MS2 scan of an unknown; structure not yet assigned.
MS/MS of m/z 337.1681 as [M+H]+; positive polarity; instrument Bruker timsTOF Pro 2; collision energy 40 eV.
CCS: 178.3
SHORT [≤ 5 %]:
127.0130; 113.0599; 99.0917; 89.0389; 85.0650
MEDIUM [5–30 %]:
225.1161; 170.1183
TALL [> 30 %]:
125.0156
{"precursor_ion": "C18H26ClN2O2+", "formula": "C18H25ClN2O2", "rdbe": "7", "groups": "amide; tertiary amine; benzene ring; aryl chloride", "smiles": "O=C(C1CCCOC1)N1CCCN(Cc2ccc(Cl)cc2)CC1"}
